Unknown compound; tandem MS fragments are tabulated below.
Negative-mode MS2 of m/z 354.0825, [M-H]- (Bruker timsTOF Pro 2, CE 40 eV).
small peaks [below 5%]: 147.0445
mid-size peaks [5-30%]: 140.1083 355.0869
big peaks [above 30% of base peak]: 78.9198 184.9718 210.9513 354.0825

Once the [M-H]- adduct is accounted for, M = 354.0825 + 1.0073 = 355.0898 Da.
Allowing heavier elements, C15H22BrN3O2 fits at +0.7 ppm (RDBE 6).
Top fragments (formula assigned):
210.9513 C7H4BrN2O-, loss of C8H17NO
184.9718 C6H6BrN2-, loss of C9H15NO2
140.1083 C8H14NO-, loss of C7H7BrN2O
78.9198 Br-, loss of C15H21N3O2; bromide
Product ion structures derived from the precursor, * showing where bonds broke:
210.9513 *C(=O)Nc1cc(Br)cnc1C
184.9718 *Nc1cc(Br)cnc1C
140.1083 *N1CCCC(CCO)CC1
Formula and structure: C15H22BrN3O2; Cc1ncc(Br)cc1NC(=O)N1CCCC(CCO)CC1
